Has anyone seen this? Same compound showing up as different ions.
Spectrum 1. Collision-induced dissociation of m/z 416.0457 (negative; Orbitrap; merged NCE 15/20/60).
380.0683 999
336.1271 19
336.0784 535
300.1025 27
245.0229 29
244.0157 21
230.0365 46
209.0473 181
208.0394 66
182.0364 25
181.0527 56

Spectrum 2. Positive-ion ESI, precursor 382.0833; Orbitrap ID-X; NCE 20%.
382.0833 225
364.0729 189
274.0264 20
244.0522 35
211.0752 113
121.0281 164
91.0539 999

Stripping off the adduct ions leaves 381.0763 from 416.0457 as [M+Cl]-, 381.0760 from 382.0833 as [M+H]+.
1. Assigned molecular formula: C21H16ClNO4
2. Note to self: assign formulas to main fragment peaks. from the [M+H]+ precursor, 364.0729 C21H15ClNO3+; 244.0522 C14H11ClNO+; 211.0752 C14H11O2+; 121.0281 C7H5O2+; 91.0539 C7H7+
3. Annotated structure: O=C(Nc1ccc(Cl)c(C(=O)O)c1)c1ccc(OCc2ccccc2)cc1
